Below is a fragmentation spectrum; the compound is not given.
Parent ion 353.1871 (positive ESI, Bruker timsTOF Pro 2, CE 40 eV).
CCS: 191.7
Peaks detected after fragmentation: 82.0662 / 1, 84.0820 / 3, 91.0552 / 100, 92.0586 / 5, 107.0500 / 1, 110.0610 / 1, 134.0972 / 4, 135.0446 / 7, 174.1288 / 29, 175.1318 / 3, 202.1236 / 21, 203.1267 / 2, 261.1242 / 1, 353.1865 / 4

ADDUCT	[M+H]+
FRAGMENTS	202.1236 C13H16NO+; 174.1288 C12H16N+; 135.0446 C8H7O2+; 134.0972 C9H12N+; 91.0552 C7H7+
DIAGNOSTIC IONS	91.0552 = benzyl/tropylium, 84.0820 = tetrahydropyridinium (piperidine type)
FORMULA	C21H24N2O3
RDBE	11
GROUPS	carboxylic acid; amide; tertiary amine; benzene ring; piperidine
SMILES	O=C(O)c1ccc(CNC(=O)C2CCCN(Cc3ccccc3)C2)cc1
